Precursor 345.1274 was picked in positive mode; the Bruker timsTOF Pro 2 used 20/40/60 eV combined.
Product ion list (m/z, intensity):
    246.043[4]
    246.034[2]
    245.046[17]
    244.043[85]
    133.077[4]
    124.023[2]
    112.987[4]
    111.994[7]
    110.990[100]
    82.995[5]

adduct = [M+H]+
formula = C18H20N2O3S
smiles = CN(C(=O)c1cccs1)c1ccccc1C(=O)NC1CCOCC1
name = N-methyl-N-{2-[(oxan-4-yl)carbamoyl]phenyl}thiophene-2-carboxamide
